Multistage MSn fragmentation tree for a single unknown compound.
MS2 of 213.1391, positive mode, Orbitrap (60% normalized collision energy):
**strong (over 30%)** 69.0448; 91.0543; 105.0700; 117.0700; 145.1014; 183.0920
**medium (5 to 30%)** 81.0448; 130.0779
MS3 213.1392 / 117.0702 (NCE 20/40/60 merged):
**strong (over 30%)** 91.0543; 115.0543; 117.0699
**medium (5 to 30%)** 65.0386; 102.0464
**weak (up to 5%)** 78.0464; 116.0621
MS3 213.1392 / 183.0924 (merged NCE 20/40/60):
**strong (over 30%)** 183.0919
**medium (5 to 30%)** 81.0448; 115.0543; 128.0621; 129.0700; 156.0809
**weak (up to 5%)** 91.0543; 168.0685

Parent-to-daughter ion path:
C14H17N2+, minus C5H8N2 gives C9H9+
C14H17N2+, minus C2H6 gives C12H11N2+
1. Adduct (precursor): [M+H]+
2. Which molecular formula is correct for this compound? C14H16N2
3. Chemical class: Benzenoids / Indanes
4. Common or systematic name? Atipamezole
5. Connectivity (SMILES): CCC1(c2cnc[nH]2)Cc2ccccc2C1
